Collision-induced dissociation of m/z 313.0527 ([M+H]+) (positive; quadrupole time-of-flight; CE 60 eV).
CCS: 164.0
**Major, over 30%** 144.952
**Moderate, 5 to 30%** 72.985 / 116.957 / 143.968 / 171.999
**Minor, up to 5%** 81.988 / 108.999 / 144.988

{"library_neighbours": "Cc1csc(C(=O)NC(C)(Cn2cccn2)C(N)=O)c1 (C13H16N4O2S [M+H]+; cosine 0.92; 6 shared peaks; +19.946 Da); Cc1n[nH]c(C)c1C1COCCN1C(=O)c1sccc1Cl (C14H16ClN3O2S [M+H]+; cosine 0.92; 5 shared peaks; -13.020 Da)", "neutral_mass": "312.0448", "formula": "C12H13ClN4O2S", "smiles": "CC(Cn1cccn1)(NC(=O)c1cscc1Cl)C(N)=O"}
